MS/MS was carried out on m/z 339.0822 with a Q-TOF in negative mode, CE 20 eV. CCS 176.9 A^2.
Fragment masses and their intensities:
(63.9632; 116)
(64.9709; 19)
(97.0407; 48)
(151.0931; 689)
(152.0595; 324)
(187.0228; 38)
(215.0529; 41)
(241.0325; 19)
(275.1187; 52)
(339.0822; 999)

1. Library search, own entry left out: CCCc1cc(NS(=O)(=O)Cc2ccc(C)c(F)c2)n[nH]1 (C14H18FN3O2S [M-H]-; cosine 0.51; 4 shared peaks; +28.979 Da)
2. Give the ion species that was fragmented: [M-H]-
3. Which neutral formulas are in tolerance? C15H17FN2O4S (+0.5 ppm), C15H23ClF2S2 (-0.9 ppm), C10H15ClF6N4 (+1.6 ppm), C19H17O4P (+8.9 ppm), C10H15ClF2N6O3 (+9.6 ppm); 93 CHNOPSFCl formulas within 10 ppm
4. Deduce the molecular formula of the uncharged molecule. C15H17FN2O4S
5. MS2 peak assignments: 152.0595 C7H8N2O2-, 97.0407 C4H5N2O-, 63.9632 O2S-
6. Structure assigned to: 2-[1-(4-fluorophenyl)ethanesulfonyl]-N-(3-methyl-1,2-oxazol-5-yl)propanamide
7. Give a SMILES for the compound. Cc1cc(NC(=O)C(C)S(=O)(=O)C(C)c2ccc(F)cc2)on1
